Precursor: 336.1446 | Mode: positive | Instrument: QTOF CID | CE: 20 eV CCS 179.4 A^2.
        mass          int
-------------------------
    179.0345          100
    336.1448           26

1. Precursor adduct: [M+H]+
2. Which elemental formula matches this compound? C17H21NO6
3. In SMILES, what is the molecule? O=C(O)COc1ccc(C(=O)N2CCOCC2C2CCCO2)cc1
